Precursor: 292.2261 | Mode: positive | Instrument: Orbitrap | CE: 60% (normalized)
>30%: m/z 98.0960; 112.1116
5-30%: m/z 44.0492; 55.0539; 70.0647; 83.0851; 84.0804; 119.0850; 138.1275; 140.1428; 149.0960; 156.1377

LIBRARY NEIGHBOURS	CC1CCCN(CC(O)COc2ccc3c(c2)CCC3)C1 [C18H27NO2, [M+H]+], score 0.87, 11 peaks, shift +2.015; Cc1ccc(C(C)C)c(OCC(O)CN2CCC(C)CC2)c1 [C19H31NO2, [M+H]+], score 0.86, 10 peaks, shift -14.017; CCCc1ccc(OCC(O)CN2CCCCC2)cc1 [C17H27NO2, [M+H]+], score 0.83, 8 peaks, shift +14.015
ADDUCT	[M+H]+
NEUTRAL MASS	291.2198
CANDIDATE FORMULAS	C11H26FN7O (+1.8 ppm), C18H29NO2 (-3.5 ppm), C16H28F3N (+4.9 ppm); 4 CHNOPSFCl formulas within 5 ppm
FORMULA	C18H29NO2
FRAGMENTS	138.1275 C9H16N+, 112.1116 C7H14N+, 98.0960 C6H12N+, 55.0539 C4H7+, 44.0492 C2H6N+
SMILES	OC(COc1cc(C)cc(C)c1C)CN1CCCCC1C
